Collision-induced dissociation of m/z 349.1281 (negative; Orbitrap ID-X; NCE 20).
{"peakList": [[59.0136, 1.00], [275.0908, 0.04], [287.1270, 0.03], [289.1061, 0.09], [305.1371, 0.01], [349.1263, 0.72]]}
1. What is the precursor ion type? [M-H]-
2. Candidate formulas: C13H22F4O6 (+0.4 ppm), C12H23FN6OS2 (-1.4 ppm), C14H26F4OS2 (-2.1 ppm), C20H16F2N4 (+3.1 ppm), C18H22O7 (-3.4 ppm); 41 CHNOPSFCl formulas within 5 ppm
3. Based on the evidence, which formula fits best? C18H22O7
4. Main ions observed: 289.1061 C16H17O5-, 275.0908 C15H15O5-, 59.0136 C2H3O2-
5. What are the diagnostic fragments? 59.0136 = acetate or sugar cross-ring ion
6. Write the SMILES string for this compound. c12cc(OC)cc(OC)c1c(=O)cc(CC(O)CCCCC(=O)O)o2
